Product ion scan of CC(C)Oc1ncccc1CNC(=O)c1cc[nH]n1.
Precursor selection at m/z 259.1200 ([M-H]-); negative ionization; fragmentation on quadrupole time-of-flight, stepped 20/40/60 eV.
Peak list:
259.121	100
110.036	56
217.074	54
94.030	7
199.063	4
122.036	4
191.083	4
67.031	3
121.040	3
148.027	3
